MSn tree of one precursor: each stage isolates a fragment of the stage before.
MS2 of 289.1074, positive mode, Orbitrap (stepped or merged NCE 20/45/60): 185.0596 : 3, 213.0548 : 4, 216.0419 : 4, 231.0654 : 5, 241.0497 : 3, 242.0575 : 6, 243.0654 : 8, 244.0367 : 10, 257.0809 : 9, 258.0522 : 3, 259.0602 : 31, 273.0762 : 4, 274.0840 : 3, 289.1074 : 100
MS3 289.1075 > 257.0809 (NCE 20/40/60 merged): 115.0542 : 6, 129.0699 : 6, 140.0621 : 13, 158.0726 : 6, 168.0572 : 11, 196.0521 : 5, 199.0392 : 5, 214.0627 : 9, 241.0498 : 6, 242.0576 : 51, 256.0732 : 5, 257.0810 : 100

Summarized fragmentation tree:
C16H17O5+ -(CH4O)-> C15H13O4+
1. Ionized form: [M+H]+
2. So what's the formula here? C16H16O5
3. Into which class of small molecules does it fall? Pyranocoumarins
4. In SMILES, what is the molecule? C1=CC(C)(C)Oc2c1c(OC)c1ccc(=O)oc1c2OC
5. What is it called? Racemosin
